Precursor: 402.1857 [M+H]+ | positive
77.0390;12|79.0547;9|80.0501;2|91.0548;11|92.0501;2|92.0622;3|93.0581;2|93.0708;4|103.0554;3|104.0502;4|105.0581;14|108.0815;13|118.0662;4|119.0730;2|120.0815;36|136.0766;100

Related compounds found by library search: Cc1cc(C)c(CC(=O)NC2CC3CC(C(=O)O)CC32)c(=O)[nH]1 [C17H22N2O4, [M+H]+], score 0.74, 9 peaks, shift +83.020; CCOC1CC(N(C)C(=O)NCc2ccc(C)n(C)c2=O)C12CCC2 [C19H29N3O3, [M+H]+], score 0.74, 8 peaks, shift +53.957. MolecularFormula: C21H27N3O3S. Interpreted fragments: 136.0766 C8H10NO+, 120.0815 C8H10N+, 108.0815 C7H10N+, 105.0581 C7H7N+, 77.0390 C6H5+. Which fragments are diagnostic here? 91.0548 = benzyl/tropylium, 77.0390 = phenyl. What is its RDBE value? 10. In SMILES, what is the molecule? CN(C)c1ccc(S(=O)(=O)NCC2CCN(C(=O)Cc3ccccc3)C2)cc1. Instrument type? Bruker timsTOF Pro 2. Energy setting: 60 eV. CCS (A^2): 197.2.
